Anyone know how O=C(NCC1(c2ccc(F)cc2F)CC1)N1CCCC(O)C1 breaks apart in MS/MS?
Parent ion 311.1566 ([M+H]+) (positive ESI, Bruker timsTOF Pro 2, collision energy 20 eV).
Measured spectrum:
M/Z,int,assignment
311.1567,100,C16H21F2N2O2+
128.0711,80,C6H10NO2+
102.0920,65,C5H12NO+
184.0938,51,C10H12F2N+
84.0808,46,C5H10N+
145.0978,5,C6H13N2O2+
167.0673,4,C10H9F2+
110.0597,3,C6H8NO+
Collision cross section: 168.0
